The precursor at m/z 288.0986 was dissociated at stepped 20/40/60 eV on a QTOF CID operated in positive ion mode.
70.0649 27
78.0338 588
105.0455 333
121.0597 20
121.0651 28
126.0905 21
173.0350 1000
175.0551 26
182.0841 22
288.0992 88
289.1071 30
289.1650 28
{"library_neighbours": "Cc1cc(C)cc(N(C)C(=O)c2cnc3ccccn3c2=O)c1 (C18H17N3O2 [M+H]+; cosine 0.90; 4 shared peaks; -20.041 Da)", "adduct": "[M+H]+", "neutral_mass": "287.0906", "formula": "C14H13N3O4", "fragments": "173.0350 C9H5N2O2+, 78.0338 C5H4N+", "diagnostic_ions": "70.0649 = pyrrolinium (proline/pyrrolidine immonium)", "rdbe": "10", "smiles": "O=C(O)C1CCCN1C(=O)c1cnc2ccccn2c1=O"}
